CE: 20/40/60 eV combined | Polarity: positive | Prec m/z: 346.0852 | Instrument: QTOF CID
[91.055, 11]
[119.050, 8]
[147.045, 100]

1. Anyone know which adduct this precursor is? [M+H]+
2. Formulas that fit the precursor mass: C18H16ClNO4 (+3.3 ppm), C9H21ClN5O3PS (-3.5 ppm), C9H20N3O7PS (+5.7 ppm), C11H18ClF6NS (+7.7 ppm); 93 CHNOPSFCl formulas within 10 ppm
3. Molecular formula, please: C18H16ClNO4
4. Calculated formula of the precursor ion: C18H17ClNO4+
5. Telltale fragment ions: 91.055 = benzyl/tropylium
6. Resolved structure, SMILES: O=C(O)CC(NC(=O)c1ccc2c(c1)CCO2)c1cccc(Cl)c1
